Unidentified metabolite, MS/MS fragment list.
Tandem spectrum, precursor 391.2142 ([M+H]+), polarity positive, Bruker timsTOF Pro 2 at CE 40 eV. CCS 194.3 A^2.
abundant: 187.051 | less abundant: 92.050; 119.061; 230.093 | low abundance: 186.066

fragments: 230.093 C12H12N3O2+; 187.051 C10H7N2O2+; 119.061 C7H7N2+; 92.050 C6H6N+
formula: C23H26N4O2
groups: amide; tertiary amine; benzene ring; pyridine; pyrimidine
smiles: Cc1ccn2c(=O)c(C(=O)N3CCN(Cc4ccccc4)CCC3C)cnc2c1
